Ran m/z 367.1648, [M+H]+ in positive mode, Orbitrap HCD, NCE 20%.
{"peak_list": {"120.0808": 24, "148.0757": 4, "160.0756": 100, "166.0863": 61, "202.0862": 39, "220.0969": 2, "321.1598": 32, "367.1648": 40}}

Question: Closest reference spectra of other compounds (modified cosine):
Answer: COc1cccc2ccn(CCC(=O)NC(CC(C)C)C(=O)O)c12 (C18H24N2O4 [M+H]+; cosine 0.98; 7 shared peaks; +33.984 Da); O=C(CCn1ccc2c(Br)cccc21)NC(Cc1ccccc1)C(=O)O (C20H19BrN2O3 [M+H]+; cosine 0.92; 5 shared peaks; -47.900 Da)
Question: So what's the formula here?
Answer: C21H22N2O4
Question: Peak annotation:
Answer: 321.1598 C20H21N2O2+; 202.0862 C12H12NO2+; 166.0863 C9H12NO2+; 160.0756 C10H10NO+; 148.0757 C9H10NO+; 120.0808 C8H10N+
Question: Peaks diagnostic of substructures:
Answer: 120.0808 = phenylalanine immonium
Question: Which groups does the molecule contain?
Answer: carboxylic acid, amide, methoxy, benzene ring, indole
Question: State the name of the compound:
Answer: EiM08-13459
Question: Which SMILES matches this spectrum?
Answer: COc1cccc2ccn(CCC(=O)NC(Cc3ccccc3)C(=O)O)c12
